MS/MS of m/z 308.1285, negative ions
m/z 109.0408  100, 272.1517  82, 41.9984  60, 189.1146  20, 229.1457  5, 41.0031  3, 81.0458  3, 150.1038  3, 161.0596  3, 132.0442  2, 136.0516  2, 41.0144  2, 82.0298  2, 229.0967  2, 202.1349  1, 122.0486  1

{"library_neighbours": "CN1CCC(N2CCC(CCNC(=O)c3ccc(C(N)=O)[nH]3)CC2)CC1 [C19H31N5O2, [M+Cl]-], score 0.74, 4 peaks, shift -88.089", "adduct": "[M+Cl]-", "neutral_mass": "273.1590", "candidate_formulas": "C14H19N5O (+0.5 ppm), C6H21ClFN9 (-0.5 ppm), C11H20FN5O2 (-3.7 ppm); 4 CHNOPSFCl formulas within 5 ppm", "formula": "C14H19N5O", "neutral_losses": "ClH (hydrogen chloride) to 272.1517", "diagnostic_ions": "41.9984 = cyanate", "groups": "pyrimidine", "smiles": "Cc1cc(=O)[nH]c(CNc2cc(CC(C)C)ncn2)n1", "instrument": "Orbitrap ID-X, MSn scans merged into one pseudo-MS2", "collision_energy": "stepped or merged NCE 15/20/40/60"}
